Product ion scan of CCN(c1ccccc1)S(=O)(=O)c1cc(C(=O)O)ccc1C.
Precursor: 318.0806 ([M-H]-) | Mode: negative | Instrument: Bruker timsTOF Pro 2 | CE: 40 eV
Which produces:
63.963   3,
92.051   6,
118.066   13,
120.082   100,
134.038   2,
154.010   5
